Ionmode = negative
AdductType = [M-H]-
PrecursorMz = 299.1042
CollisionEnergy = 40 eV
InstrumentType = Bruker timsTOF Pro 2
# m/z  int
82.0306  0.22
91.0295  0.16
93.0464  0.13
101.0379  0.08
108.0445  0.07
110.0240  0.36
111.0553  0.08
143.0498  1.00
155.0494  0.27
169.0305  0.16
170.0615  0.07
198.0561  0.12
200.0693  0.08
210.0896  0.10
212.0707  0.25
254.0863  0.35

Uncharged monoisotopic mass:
300.1110
Precursor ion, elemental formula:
C16H15N2O4-
Major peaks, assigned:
155.0494 C11H7O-; 143.0498 C10H7O-; 110.0240 C5H4NO2-
What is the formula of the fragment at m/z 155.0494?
C11H7O-
Determine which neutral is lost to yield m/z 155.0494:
C5H8N2O3
MolecularFormula:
C16H16N2O4
RDBE:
10
Groups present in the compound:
amide; alcohol; benzene ring; pyrrolidine; furan
SMILES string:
NC(=O)C1(O)CCN(C(=O)c2ccc(-c3ccccc3)o2)C1
